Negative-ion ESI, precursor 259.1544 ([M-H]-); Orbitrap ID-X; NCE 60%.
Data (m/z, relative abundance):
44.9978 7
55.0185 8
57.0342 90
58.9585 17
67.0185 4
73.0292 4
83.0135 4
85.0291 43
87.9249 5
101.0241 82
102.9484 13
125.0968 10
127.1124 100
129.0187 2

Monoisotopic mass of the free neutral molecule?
260.1624
Assigned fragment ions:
127.1124 C8H15O-, 125.0968 C8H13O-, 101.0241 C4H5O3-, 85.0291 C4H5O2-, 83.0135 C4H3O2-, 57.0342 C3H5O-, 55.0185 C3H3O-, 44.9978 CHO2-
From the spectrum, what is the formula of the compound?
C13H24O5
What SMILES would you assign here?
C(CC(=O)O)C(O)C(=O)OCCCCCCCC
